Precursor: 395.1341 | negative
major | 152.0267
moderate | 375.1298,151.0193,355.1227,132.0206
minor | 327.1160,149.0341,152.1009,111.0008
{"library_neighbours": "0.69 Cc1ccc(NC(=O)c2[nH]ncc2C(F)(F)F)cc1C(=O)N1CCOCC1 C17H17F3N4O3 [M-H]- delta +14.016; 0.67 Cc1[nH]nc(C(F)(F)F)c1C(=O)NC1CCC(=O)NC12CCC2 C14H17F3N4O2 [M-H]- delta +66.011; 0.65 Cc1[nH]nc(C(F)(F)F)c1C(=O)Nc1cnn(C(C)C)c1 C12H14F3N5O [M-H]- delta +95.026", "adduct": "[M-H]-", "formula": "C18H19F3N4O3", "smiles": "Cc1ccc(NC(=O)c2c(C(F)(F)F)n[nH]c2C)cc1C(=O)N1CCOCC1", "name": "5-methyl-N-[4-methyl-3-(morpholine-4-carbonyl)phenyl]-3-(trifluoromethyl)-1H-pyrazole-4-carboxamide", "instrument": "Bruker timsTOF Pro 2", "collision_energy": "40 eV", "ccs": "191.9"}
